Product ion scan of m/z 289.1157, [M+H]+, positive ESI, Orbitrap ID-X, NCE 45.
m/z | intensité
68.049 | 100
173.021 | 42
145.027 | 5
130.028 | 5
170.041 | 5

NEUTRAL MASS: 288.1086
FORMULA: C13H15F3N2O2
PRECURSOR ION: C13H16F3N2O2+
FRAGMENTS: 173.021 C8H4F3O+, 170.041 C8H6F2NO+, 145.027 C7H4F3+, 130.028 C8H4NO+, 68.049 C4H6N+
RDBE: 6
GROUPS: amide, methoxy, secondary amine, benzene ring, pyrrolidine, trifluoromethyl
SMILES: N1CC(NC(=O)c2ccccc2C(F)(F)F)C(OC)C1
